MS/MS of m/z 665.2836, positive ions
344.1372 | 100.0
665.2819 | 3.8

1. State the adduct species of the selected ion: [2M+Na]+
2. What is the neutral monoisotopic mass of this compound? 321.1477
3. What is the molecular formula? C19H19N3O2
4. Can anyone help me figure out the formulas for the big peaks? 344.1372 C19H19N3NaO2+
5. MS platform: Bruker timsTOF Pro 2
6. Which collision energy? 20 eV
7. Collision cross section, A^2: 252.1
